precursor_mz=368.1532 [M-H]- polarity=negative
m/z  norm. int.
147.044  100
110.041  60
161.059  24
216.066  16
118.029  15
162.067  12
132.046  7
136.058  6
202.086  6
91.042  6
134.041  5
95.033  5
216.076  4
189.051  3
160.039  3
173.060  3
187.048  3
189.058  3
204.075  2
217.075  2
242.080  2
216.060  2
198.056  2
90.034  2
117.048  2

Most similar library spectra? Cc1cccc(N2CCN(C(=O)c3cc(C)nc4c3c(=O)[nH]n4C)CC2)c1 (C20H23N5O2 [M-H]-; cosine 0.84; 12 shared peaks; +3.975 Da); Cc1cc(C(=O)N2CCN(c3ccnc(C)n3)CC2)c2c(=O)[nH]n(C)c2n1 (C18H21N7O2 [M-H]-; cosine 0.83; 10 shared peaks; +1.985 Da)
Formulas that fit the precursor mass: C19H20FN5O2 (+1.0 ppm), C16H24ClF4N3 (+2.7 ppm), C22H19N5O (+4.1 ppm), C12H25FN5O5P (+7.4 ppm); 62 CHNOPSFCl formulas within 10 ppm
Determine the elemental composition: C19H20FN5O2
Interpreted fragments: 162.067 C8H8N3O-, 136.058 C8H7FN-, 134.041 C8H5FN-, 110.041 C6H5FN-
Which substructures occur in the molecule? amide, aniline nitrogen, benzene ring, pyridine, piperazine, pyrazole, aryl fluoride
Identify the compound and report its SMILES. Cc1cc(C(=O)N2CCN(c3ccc(F)cc3)CC2)c2c(=O)[nH]n(C)c2n1
Which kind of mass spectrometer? Bruker timsTOF Pro 2
Collision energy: 60 eV
Collision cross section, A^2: 191.8
